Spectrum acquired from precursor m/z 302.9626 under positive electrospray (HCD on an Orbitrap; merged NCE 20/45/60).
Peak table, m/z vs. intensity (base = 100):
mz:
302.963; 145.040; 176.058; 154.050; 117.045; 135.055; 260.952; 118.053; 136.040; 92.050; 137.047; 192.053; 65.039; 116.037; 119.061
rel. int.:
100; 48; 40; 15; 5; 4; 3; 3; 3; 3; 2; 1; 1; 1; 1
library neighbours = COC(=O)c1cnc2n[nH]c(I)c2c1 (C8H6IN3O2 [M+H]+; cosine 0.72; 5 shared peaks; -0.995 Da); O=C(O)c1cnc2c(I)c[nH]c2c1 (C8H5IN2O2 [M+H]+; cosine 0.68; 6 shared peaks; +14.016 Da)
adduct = [M+H]+
neutral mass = 301.9552
formula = C9H7IN2O2
neutral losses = I (an iodine radical) to 176.058
smiles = COC(=O)c1ccc2ncc(I)n2c1
name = Methyl 3-iodoimidazo[1,2-a]pyridine-6-carboxylate
